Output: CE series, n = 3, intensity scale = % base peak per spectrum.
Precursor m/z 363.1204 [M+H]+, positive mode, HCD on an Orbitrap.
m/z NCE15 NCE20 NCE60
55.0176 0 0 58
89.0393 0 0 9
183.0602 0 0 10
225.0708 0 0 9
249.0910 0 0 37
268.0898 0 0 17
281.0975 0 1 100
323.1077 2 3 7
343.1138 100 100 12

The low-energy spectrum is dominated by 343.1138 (C20H17F2O3+), the high-energy spectrum by 281.0975 (C18H14FO2+).
formula: C20H17F3O3
smiles: C1(c2ccccc2C(F)(F)F)C2=C(CCCC2=O)OC2=C1C(=O)CCC2
name: 9-[2-(trifluoromethyl)phenyl]-3,4,5,6,7,9-hexahydro-1H-xanthene-1,8(2H)-dione
